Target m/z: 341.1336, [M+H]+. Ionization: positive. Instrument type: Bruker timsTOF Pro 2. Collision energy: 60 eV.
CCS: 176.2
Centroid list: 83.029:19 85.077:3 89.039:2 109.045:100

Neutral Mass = 340.1257
Formula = C16H21FN2O3S
Smiles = O=C(C1CCC1)N1CCN(S(=O)(=O)Cc2cccc(F)c2)CC1
